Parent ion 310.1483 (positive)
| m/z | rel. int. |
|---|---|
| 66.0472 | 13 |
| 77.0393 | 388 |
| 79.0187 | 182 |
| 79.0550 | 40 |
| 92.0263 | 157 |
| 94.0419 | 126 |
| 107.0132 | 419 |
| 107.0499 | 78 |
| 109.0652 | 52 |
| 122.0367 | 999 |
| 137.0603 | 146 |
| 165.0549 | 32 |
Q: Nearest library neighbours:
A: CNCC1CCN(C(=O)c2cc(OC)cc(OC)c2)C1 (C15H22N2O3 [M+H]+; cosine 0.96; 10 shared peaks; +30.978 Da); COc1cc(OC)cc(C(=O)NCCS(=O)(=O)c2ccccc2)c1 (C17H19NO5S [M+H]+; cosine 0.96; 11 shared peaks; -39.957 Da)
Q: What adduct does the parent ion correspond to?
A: [M+H]+
Q: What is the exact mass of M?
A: 309.1399
Q: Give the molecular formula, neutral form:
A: C16H23NO3S
Q: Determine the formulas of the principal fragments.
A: 122.0367 C7H6O2+; 79.0187 C5H3O+; 77.0393 C6H5+
Q: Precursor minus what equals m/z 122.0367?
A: C9H18NOS
Q: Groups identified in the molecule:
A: amide, methoxy, thioether, benzene ring
Q: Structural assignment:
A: COc1cc(OC)cc(C(=O)N2CCSC(C)(C)CC2)c1
Q: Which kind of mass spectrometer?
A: Bruker timsTOF Pro 2
Q: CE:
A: 60 eV
Q: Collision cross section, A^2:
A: 174.6
